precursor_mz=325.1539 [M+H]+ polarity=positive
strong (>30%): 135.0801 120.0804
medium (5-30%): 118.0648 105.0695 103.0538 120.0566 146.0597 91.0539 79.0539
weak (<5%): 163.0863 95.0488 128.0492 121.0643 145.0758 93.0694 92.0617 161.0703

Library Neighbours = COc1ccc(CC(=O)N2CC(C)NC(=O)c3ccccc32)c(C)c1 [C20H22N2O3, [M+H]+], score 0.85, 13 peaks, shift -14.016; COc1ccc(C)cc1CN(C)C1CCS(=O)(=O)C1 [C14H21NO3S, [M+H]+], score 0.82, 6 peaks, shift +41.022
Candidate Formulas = C15H24F3O2P (+0.1 ppm), C7H20F4N8S (-0.5 ppm), C16H24ClF3O (-0.5 ppm), C19H20N2O3 (-2.4 ppm), C12H25FN4OS2 (+3.8 ppm); 22 CHNOPSFCl formulas within 5 ppm
Formula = C19H20N2O3
Precursor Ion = C19H21N2O3+
Fragments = 146.0597 C9H8NO+, 135.0801 C9H11O+, 120.0804 C8H10N+, 120.0566 C8H8O+, 118.0648 C8H8N+, 105.0695 C8H9+, 103.0538 C8H7+, 91.0539 C7H7+
Rdbe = 11
Groups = amide, lactam, methoxy, benzene ring
Smiles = COc1cc(CC(=O)Nc2cccc3c2CCNC3=O)ccc1C
Instrument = Orbitrap ID-X
Collision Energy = NCE 60%
